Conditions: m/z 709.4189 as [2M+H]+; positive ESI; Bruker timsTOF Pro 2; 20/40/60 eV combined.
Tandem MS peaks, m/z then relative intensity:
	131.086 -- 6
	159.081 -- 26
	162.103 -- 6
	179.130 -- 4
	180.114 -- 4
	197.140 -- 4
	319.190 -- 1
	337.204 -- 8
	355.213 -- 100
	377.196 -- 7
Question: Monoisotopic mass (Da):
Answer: 354.2056
Question: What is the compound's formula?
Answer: C20H26N4O2
Question: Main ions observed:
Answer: 355.213 C20H27N4O2+; 337.204 C20H25N4O+; 159.081 C11H11O+
Question: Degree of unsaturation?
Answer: 10
Question: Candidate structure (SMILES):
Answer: Cc1ccc(C2CC2)c(C(=O)NCC2CC(c3nncn3C)CC2O)c1
